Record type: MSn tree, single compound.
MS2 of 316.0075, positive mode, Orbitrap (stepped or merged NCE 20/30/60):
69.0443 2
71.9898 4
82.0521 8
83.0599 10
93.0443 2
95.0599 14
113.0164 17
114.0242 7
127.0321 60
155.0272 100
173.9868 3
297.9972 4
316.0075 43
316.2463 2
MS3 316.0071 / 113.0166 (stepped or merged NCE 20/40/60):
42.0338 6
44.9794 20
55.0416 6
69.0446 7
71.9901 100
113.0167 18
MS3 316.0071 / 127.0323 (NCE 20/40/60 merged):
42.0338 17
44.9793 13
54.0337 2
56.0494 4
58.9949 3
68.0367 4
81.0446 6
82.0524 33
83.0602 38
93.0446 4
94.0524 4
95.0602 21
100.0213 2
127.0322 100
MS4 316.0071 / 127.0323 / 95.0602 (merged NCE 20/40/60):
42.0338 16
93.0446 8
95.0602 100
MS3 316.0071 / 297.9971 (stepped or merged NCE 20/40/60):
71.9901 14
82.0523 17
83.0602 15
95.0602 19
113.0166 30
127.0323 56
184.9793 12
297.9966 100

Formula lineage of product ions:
C12H12Cl2N3OS+, minus C8H7Cl2NO gives C4H5N2S+
C12H12Cl2N3OS+, minus C7H5Cl2NO gives C5H7N2S+, minus S gives C5H7N2+
C12H12Cl2N3OS+, minus H2O gives C12H10Cl2N3S+
- So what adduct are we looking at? [M+H]+
- Formula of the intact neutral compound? C12H11Cl2N3OS
- Structure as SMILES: Cn1ccnc1SCC(=O)Nc1cc(Cl)cc(Cl)c1
- Name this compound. N-(3,5-dichlorophenyl)-2-(1-methylimidazol-2-ylthio)acetamide
